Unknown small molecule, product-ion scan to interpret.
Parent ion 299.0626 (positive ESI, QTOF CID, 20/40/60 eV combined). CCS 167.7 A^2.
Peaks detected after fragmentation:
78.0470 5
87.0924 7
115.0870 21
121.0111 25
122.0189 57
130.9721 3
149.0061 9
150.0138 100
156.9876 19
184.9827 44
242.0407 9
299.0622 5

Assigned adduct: [M+H]+. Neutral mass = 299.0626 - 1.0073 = 298.0553 Da.
Elemental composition C13H15ClN2O2S (+3.5 ppm, RDBE 7), picked from 65 formulas within 10 ppm.
Subformula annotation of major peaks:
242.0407 C11H13ClNOS+, loss of C2H3NO
184.9827 C8H6ClOS+, loss of C5H10N2O
156.9876 C7H6ClS+, loss of C6H10N2O2
149.0061 C8H5OS+, loss of C5H11ClN2O
122.0189 C7H6S+, loss of C6H10ClN2O2
121.0111 C7H5S+, loss of C6H11ClN2O2
115.0870 C5H11N2O+, loss of C8H5ClOS
87.0924 C4H11N2+, loss of C9H5ClO2S
Which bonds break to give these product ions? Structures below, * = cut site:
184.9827 *C(=O)C1CC1c1ccc(Cl)s1
156.9876 *C1CC1c1ccc(Cl)s1
149.0061 *C(=O)C1CC1c1ccc(*)s1
122.0189 *c1ccc(C2CC2*)s1
The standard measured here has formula C13H15ClN2O2S and structure O=C1CN(C(=O)C2CC2c2ccc(Cl)s2)CCCN1.
